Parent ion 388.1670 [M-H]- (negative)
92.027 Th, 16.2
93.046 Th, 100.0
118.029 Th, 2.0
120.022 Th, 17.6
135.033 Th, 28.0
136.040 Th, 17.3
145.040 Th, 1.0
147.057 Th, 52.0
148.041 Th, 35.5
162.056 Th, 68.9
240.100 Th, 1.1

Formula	C23H23N3O3
Precursor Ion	C23H22N3O3-
Fragments	162.056 C9H8NO2-; 148.041 C8H6NO2-; 147.057 C8H7N2O-; 135.033 C7H5NO2-; 93.046 C5H5N2-
Smiles	CC(Oc1ccc(C(=O)NCCC(=O)Nc2cccnc2)cc1)c1ccccc1
Name	3-{[4-(1-phenylethoxy)phenyl]formamido}-N-(pyridin-3-yl)propanamide
Instrument	Bruker timsTOF Pro 2
Collision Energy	40 eV
Ccs	202.9
